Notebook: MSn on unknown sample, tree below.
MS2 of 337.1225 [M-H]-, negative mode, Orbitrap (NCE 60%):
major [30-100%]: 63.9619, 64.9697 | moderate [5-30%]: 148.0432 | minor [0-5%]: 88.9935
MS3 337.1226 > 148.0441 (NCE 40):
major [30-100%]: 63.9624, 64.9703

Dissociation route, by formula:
C16H21N2O4S- -(C11H11NO2)-> C5H10NO2S-
1. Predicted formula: C16H22N2O4S
2. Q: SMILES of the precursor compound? O=C(O)C1CCCN(S(=O)(=O)N(Cc2ccccc2)C2CC2)C1
